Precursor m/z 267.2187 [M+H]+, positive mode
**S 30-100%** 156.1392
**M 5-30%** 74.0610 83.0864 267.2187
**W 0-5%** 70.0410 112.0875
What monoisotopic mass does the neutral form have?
266.2107
Which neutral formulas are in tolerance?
C11H27FN4O2 (-1.4 ppm), C14H26N4O (+2.9 ppm), C7H23FN10 (+8.7 ppm)
Which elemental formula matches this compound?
C14H26N4O
Identify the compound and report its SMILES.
CC(C)n1ncnc1CN(CCO)C1CCCCC1
Instrument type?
Bruker timsTOF Pro 2
Which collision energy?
20/40/60 eV combined
Collision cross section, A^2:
166.1
